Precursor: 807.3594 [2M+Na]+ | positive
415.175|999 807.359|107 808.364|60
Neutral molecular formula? C22H24N4O3
Peak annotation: 415.175 C22H24N4NaO3+
Instrument: Bruker timsTOF Pro 2
Collision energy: 20 eV
Collision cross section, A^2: 284.8
